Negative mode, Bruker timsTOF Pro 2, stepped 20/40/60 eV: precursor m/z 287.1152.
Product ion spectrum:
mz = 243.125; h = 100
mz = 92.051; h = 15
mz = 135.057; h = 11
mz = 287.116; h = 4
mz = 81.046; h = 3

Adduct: [M-H]-
Formula: C14H16N4O3
Smiles: Cc1nc(C(=O)NC(C)c2cnn(C)c2)ccc1C(=O)O
